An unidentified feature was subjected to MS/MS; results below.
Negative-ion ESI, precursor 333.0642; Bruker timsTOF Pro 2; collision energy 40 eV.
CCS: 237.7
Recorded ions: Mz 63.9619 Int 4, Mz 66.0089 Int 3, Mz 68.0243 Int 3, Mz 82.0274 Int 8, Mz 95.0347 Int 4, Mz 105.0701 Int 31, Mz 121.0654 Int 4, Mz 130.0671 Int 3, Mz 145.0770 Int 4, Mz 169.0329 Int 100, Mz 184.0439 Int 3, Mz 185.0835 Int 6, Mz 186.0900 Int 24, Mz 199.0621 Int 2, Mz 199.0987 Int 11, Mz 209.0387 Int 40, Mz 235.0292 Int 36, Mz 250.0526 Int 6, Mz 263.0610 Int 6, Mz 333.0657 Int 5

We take [M-H]-, so the intact neutral weighs 333.0642 + 1.0073 = 334.0715 Da.
Accurate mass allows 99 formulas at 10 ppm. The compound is C12H13F3N4O2S (+1.0 ppm, 7 rings plus double bonds).
MS2 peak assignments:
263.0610 C11H11N4O2S-, loss of CHF3
235.0292 C9H7N4O2S-, loss of C3H5F3
184.0439 C8H10NO2S-, loss of C4H2F3N3
169.0329 C8H9O2S-, loss of C4H3F3N4
105.0701 C8H9-, loss of C4H3F3N4O2S
63.9619 O2S-, loss of C12H12F3N4
Annotated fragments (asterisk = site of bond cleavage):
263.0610 *Cn1cnc(NS(=O)(=O)c2cc(C)ccc2C)n1
184.0439 *NS(=O)(=O)c1cc(C)ccc1C
169.0329 *S(=O)(=O)c1cc(C)ccc1C
105.0701 *c1cc(C)ccc1C
What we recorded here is 2,5-dimethyl-N-[1-(2,2,2-trifluoroethyl)-1H-1,2,4-triazol-3-yl]benzene-1-sulfonamide, with formula C12H13F3N4O2S and SMILES Cc1ccc(C)c(S(=O)(=O)Nc2ncn(CC(F)(F)F)n2)c1.
